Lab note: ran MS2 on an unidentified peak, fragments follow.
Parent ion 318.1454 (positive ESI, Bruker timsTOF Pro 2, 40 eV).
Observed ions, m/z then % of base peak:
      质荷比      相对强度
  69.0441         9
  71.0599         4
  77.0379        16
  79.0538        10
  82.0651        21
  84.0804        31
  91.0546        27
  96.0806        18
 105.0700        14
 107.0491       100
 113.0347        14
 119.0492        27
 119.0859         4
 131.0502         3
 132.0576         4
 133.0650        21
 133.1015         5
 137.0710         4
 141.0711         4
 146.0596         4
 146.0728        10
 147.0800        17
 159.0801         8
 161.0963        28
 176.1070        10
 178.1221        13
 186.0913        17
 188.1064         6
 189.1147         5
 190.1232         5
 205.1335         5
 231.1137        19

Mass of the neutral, [M+H]+ basis: 318.1454 - 1.0073 = 317.1381 Da
The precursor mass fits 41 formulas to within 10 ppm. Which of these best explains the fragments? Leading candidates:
C16H19N3O4 +1.8 ppm, 100%
C10H20N7O3P +5.0 ppm, 100%
C14H16FN7O -6.0 ppm, 100%
Coverage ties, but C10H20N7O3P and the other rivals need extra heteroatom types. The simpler C16H19N3O4 is right (+1.8 ppm; RDBE 9).
Peak-by-peak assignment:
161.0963 C11H13O+, loss of C5H7N3O3
133.0650 C9H9O+, loss of C7H11N3O3
119.0492 C8H7O+, loss of C8H13N3O3
107.0491 C7H7O+, loss of C9H13N3O3
91.0546 C7H7+, loss of C9H13N3O4
84.0804 C5H10N+, loss of C11H10N2O4
82.0651 C5H8N+, loss of C11H12N2O4
Each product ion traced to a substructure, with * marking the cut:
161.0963 *CCC(C*)COc1ccccc1
119.0492 *C(*)COc1ccccc1
107.0491 *COc1ccccc1
84.0804 *CC1CCN(*)C1
The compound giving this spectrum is 5-methyl-3-{2-oxo-2-[3-(phenoxymethyl)pyrrolidin-1-yl]ethyl}-2,3-dihydro-1,3,4-oxadiazol-2-one, C16H19N3O4, SMILES Cc1nn(CC(=O)N2CCC(COc3ccccc3)C2)c(=O)o1.
